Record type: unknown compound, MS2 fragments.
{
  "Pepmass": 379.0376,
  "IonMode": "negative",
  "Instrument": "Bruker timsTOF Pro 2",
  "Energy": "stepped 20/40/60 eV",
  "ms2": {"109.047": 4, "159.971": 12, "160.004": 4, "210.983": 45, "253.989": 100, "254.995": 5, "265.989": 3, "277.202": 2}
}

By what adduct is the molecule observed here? [M+HCOO]-
Give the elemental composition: C15H12Cl2N4O
Report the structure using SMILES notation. O=C(NCc1ccc[nH]1)c1cn(-c2ccc(Cl)c(Cl)c2)cn1
